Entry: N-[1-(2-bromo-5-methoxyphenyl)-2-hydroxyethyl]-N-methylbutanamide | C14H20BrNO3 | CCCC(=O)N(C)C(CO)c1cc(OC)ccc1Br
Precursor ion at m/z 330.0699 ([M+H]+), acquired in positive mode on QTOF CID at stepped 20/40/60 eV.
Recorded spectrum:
102.092[100.0]; 122.073[59.5]; 242.018[34.5]; 121.065[33.7]; 150.068[26.0]; 228.986[23.8]; 91.055[13.1]; 260.029[12.8]; 107.050[12.7]; 312.060[11.2]; 330.070[6.2]; 77.039[5.2]; 79.055[4.4]; 162.092[3.7]; 148.076[3.7]; 163.100[3.0].
